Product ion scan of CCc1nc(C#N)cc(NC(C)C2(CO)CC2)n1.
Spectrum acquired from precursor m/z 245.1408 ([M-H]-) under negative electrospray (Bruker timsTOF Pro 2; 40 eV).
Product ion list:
147.0677 100 C7H7N4-
146.0725 11 C8H8N3-
173.0834 10 C9H9N4-
120.0563 7 C6H6N3-
65.0137 3
132.0435 2
